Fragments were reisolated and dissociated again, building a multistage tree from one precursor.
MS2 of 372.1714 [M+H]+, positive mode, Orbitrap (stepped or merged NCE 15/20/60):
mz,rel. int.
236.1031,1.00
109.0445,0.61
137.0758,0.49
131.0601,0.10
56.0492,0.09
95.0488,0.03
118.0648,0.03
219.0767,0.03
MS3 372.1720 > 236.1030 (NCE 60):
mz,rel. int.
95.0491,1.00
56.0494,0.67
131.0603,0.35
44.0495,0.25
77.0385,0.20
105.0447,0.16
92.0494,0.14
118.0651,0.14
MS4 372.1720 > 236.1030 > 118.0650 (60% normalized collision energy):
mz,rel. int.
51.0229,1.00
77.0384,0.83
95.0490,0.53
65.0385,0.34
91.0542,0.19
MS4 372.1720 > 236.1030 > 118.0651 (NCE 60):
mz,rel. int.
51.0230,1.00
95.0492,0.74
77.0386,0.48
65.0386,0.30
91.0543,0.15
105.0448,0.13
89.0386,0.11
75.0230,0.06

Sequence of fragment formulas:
C20H23FN3O3+ -(C9H9F)-> C11H14N3O3+ -(C3H6N2O3)-> C8H8N+
C20H23FN3O3+ -(C9H9F)-> C11H14N3O3+ -(C3H6N2O3)-> C8H8N+
- Neutral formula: C20H22FN3O3
- Structure, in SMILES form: c1ccccc1-c1noc(=O)n1CC(O)CNC(C)(C)c1cccc(F)c1
